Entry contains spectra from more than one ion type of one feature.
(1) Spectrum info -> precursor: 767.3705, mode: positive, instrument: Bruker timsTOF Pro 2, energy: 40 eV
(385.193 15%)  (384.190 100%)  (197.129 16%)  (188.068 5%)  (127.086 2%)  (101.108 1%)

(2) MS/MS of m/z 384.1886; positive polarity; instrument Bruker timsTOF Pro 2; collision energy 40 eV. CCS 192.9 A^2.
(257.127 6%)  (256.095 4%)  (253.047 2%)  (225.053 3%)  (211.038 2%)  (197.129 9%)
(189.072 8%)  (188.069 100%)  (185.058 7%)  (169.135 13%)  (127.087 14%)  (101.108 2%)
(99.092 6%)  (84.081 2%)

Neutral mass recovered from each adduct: 383.1816 from 767.3705 as [2M+H]+, 383.1813 from 384.1886 as [M+H]+.
FORMULA: C19H24F3N3O2
FRAGMENTS: from the [2M+H]+ precursor, 384.190 C19H25F3N3O2+; 188.068 C9H9F3N+
SMILES: CC1CN(C(=O)C2CCC(=O)N(C)C2c2ccc(C(F)(F)F)cc2)CCN1
